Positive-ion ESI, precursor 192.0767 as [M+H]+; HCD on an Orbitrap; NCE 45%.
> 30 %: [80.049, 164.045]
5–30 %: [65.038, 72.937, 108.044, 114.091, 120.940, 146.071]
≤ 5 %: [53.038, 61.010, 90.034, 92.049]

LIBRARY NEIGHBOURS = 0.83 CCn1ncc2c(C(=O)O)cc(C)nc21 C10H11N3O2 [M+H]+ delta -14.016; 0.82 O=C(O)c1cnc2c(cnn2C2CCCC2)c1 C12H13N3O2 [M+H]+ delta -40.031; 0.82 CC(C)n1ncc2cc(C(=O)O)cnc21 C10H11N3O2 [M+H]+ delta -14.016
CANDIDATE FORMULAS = C9H9N3O2 (-0.3 ppm)
FORMULA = C9H9N3O2
NEUTRAL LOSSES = C2H4 (ethylene) to 164.045, CH2O2 (formic acid (or H2O + CO)) to 146.071
SMILES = CCn1nnc2cc(C(=O)O)ccc21
